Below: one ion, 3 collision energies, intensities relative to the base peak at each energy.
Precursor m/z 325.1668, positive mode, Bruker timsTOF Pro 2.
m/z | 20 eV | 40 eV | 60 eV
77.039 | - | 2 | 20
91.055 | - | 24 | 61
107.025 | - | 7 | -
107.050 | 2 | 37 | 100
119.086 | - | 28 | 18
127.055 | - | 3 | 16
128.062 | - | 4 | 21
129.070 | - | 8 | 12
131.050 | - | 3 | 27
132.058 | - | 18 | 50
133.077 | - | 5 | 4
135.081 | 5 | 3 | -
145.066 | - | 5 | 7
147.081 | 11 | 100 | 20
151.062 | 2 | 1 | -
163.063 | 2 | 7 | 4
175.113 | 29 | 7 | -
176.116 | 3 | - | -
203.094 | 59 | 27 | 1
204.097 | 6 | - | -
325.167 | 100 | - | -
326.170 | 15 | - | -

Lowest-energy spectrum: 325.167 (C18H21N4O2+) on top. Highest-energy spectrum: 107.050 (C7H7O+) on top.
1. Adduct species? [M+H]+
2. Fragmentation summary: 203.094 C10H11N4O+, 175.113 C12H15O+, 147.081 C10H11O+, 131.050 C9H7O+, 129.070 C10H9+, 128.062 C10H8+, 127.055 C10H7+, 119.086 C9H11+
3. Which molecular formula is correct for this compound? C18H20N4O2
4. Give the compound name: 2-(4-ethoxyphenyl)-1-{3-methyl-[1,2]oxazolo[5,4-d]pyrimidin-4-yl}pyrrolidine
5. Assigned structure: c1cc(C2CCCN2c2ncnc3onc(C)c23)ccc1OCC
